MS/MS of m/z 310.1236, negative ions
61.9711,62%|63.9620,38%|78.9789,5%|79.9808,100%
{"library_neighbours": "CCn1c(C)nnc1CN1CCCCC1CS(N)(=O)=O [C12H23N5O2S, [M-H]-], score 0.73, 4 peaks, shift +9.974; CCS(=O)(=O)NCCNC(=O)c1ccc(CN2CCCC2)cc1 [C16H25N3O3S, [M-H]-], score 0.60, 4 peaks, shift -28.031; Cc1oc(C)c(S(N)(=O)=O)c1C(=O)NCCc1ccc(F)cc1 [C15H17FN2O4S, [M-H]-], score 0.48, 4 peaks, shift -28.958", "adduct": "[M-H]-", "candidate_formulas": "C14H21N3O3S (+1.7 ppm), C13H23ClFNO4 (+2.9 ppm), C12H23FNO5P (+3.5 ppm), C10H20F2N5O2P (-4.5 ppm); 35 CHNOPSFCl formulas within 10 ppm", "formula": "C14H21N3O3S", "precursor_ion": "C14H20N3O3S-", "fragments": "79.9808 H2NO2S-; 63.9620 O2S-; 61.9711 NOS-", "smiles": "CC1CCCCN1C(=O)c1ccc(CNS(N)(=O)=O)cc1", "instrument": "Bruker timsTOF Pro 2", "collision_energy": "60 eV", "ccs": "184.5"}
